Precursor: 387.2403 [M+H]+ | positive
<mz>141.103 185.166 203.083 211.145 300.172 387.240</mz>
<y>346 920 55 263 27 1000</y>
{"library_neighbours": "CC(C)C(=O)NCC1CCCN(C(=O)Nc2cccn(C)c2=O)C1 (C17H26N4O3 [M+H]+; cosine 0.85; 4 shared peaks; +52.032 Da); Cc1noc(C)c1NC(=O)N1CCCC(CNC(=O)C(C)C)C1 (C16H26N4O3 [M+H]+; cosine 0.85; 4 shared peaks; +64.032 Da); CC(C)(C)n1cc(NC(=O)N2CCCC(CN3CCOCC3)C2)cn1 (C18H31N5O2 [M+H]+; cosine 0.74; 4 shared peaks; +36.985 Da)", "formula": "C21H30N4O3", "groups": "amide, lactam, urea, benzene ring, piperidine", "smiles": "CC(C)C(=O)NCC1CCCN(C(=O)NC2CCN(c3ccccc3)C2=O)C1", "instrument": "Bruker timsTOF Pro 2", "collision_energy": "20 eV"}
